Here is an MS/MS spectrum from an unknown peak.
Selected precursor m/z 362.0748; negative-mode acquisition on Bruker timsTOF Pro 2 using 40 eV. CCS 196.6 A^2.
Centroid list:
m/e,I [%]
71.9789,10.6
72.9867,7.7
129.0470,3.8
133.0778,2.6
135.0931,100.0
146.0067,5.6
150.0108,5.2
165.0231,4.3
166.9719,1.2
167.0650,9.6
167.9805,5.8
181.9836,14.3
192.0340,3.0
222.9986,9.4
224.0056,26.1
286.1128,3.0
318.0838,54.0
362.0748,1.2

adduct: [M-H]-
formula: C17H18ClN3O2S
smiles: O=C(O)C12CCCC1CN(c1nnc(Cc3ccc(Cl)cc3)s1)C2
